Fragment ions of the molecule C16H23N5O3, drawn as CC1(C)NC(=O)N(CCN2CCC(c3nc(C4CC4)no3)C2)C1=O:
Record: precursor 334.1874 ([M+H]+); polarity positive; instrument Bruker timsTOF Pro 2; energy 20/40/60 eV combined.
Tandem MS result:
334.1880;999 "C16H24N5O3+" / 127.0870;523 "C6H11N2O+" / 155.0819;283 "C7H11N2O2+" / 252.1349;153 / 112.0762;112 "C6H10NO+" / 124.0761;101 "C7H10NO+" / 84.0449;43 "C4H6NO+" / 224.1399;42 "C11H18N3O2+" / 86.0605;27 "C4H8NO+" / 184.1082;25 "C8H14N3O2+"
